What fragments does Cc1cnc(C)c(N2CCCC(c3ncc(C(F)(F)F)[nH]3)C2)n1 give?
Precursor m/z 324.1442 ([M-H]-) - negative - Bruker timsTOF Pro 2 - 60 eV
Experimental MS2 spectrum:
88.0005 338
122.0724 139
132.0563 98
148.0256 999
149.0515 67
161.0328 377
174.0414 89
187.0492 260
Collision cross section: 177.7
